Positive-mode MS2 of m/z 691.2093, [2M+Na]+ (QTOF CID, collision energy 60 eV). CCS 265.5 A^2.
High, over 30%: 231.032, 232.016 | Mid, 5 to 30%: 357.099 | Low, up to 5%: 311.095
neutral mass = 334.1100
formula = C15H18N4O3S
fragments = 357.099 C15H18N4NaO3S+
